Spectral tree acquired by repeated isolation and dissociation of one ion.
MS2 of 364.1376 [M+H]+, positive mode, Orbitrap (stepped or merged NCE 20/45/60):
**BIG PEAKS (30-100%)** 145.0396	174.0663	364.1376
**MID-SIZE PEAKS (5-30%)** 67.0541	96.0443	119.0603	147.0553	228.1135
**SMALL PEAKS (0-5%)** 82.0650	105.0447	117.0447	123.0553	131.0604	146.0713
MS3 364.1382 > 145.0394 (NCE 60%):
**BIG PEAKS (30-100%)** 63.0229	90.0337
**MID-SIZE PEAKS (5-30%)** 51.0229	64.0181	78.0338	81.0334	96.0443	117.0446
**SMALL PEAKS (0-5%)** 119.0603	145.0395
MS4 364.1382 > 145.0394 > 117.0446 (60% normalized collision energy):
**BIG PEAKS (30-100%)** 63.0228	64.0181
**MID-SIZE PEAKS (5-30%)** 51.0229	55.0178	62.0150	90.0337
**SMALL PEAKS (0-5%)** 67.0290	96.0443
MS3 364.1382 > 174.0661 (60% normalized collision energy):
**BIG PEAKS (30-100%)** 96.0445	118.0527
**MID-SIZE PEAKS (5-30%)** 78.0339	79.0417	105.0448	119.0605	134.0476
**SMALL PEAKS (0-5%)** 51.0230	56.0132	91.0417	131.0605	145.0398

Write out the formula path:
C17H17F3N5O+ -(C9H12F3N3)-> C8H5N2O+ -(CO)-> C7H5N2+
C17H17F3N5O+ -(C8H9F3N2)-> C9H8N3O+
{"formula": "C17H16F3N5O", "smiles": "C(=O)(c1cnc2ccccn12)N1CCC(n2ccc(C(F)(F)F)n2)CC1"}
